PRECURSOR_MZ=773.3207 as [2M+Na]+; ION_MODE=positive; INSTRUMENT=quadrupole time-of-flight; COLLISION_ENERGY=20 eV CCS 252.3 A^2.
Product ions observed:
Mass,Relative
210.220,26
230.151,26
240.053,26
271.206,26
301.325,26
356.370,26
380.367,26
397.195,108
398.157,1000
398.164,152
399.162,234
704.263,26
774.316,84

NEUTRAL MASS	375.1657
FORMULA	C18H24F3NO4
SMILES	COc1cc(CCC(=O)N2CC(C)OCC2C)ccc1OCC(F)(F)F
